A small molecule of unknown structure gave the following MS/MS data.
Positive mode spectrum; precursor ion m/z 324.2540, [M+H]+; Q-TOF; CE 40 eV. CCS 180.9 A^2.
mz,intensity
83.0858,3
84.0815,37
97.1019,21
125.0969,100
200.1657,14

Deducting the [M+H]+ adduct from the precursor gives 324.2540 - 1.0073 = 323.2467 Da.
A 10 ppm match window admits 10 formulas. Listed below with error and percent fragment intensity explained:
C12H33N7OS 0.0 ppm, 35%
C19H33NO3 +2.1 ppm, 100%
C13H34N5O2P +5.3 ppm, 43%
C17H30FN5 -5.6 ppm, 35%
C12H30FN7O2 +6.9 ppm, 43%
Top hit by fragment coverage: C19H33NO3 [+2.1 ppm, RDBE 4]
Taking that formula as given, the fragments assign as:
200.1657 C11H22NO2+, loss of C8H12O
125.0969 C8H13O+, loss of C11H21NO2
97.1019 C7H13+, loss of C12H21NO3
84.0815 C5H10N+, loss of C14H24O3; tetrahydropyridinium (piperidine type)
83.0858 C6H11+, loss of C13H23NO3
Rough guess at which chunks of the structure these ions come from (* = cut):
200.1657 *N1CCC(OCC2CCCCO2)CC1
125.0969 *C(=O)C1C(C)(C)C1(C)C
97.1019 *C1C(C)(C)C1(C)C
84.0815 *C1CCN(*)CC1
We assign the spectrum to 4-[(oxan-2-yl)methoxy]-1-(2,2,3,3-tetramethylcyclopropanecarbonyl)piperidine, formula C19H33NO3, SMILES CC1(C)C(C(=O)N2CCC(OCC3CCCCO3)CC2)C1(C)C.
